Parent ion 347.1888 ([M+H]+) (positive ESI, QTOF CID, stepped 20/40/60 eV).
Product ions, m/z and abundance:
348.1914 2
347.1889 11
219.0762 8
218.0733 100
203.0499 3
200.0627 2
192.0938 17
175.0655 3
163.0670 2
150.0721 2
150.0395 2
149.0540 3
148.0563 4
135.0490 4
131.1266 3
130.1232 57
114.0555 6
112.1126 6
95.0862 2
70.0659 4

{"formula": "C18H23FN4O2", "groups": "alcohol, urea, benzene ring, pyrrolidine, pyrazole, aryl fluoride", "smiles": "CC(O)CC1CCCN1C(=O)Nc1cc(-c2ccc(F)cc2)n(C)n1"}
